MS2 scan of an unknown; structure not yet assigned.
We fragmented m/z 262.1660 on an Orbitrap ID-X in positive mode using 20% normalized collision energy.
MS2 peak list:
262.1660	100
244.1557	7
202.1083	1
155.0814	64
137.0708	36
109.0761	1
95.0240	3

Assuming [M+H]+, what neutral mass results? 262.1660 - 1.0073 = 261.1587 Da.
We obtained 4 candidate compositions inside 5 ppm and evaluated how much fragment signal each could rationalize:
C13H27NS2 +0.9 ppm, 0%
C13H19N5O -0.9 ppm, 43%
C8H19F4N5 +4.1 ppm, 1%
C12H23NO5 +4.2 ppm, 1%
Note: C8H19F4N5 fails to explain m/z 137.0708, but C13H19N5O accounts for it as C7H9N2O+.
Consensus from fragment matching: C13H19N5O (-0.9 ppm error, RDBE 7).
Working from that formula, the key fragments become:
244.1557 C13H18N5+, loss of water (H2O)
137.0708 C7H9N2O+, loss of C6H11N3
95.0240 C4H3N2O+, loss of C9H17N3
Product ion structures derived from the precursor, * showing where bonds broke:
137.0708 *C(=O)c1ccn(C(C)C)n1
95.0240 *C(=O)c1ccn(*)n1
The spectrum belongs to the C13H19N5O compound CCc1nn(C)cc1NC(=O)c1ccn(C(C)C)n1.
